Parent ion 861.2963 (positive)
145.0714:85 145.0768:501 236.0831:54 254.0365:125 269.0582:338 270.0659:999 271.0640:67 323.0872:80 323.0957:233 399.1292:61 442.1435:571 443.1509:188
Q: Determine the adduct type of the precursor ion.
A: [2M+Na]+
Q: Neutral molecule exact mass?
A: 419.1528
Q: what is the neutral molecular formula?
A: C21H21N7OS
Q: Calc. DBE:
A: 15
Q: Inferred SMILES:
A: C=CCn1c(SC(C)c2nnnn2-c2ccccc2)nnc1-c1ccc(OC)cc1
Q: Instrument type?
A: Bruker timsTOF Pro 2
Q: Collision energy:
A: 60 eV
Q: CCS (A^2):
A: 290.7
